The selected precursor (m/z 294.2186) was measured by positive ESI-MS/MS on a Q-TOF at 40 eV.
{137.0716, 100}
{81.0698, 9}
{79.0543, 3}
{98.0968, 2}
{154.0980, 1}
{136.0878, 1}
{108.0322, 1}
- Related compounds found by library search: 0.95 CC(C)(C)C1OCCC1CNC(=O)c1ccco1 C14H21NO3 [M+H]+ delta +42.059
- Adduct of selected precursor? [M+H]+
- Formulas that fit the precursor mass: C13H28FN3O3 (-0.5 ppm), C9H27N9S (+1.1 ppm), C16H27N3O2 (+3.4 ppm), C13H31N3O2S (-8.1 ppm), C9H24FN9O (+8.7 ppm); 9 CHNOPSFCl formulas within 10 ppm
- What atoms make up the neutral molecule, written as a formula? C16H27N3O2
- Main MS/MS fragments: 137.0716 C7H9N2O+, 81.0698 C6H9+, 79.0543 C6H7+
- Mass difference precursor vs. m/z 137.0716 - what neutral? C9H19NO
- Equivalents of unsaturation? 5
- In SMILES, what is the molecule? CCCc1cc(C(=O)NC2CCC(OC(C)C)CC2)[nH]n1
